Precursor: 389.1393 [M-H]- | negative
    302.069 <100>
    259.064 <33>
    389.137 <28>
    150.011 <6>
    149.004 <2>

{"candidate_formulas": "C19H23ClN4O3 (+1.8 ppm), C11H27ClN6O5S (+3.5 ppm), C15H25F3O8 (-9.2 ppm); 137 CHNOPSFCl formulas within 10 ppm", "formula": "C19H23ClN4O3", "fragments": "302.069 C15H13ClN3O2-, 259.064 C14H12ClN2O-, 150.011 C8H5ClN-", "smiles": "O=C(NC1CCN(C(=O)c2cc3ccc(Cl)cc3[nH]2)CC1)N1CCOCC1", "name": "N-[1-(6-chloro-1H-indole-2-carbonyl)piperidin-4-yl]morpholine-4-carboxamide", "instrument": "Bruker timsTOF Pro 2", "collision_energy": "20/40/60 eV combined", "ccs": "206.9"}
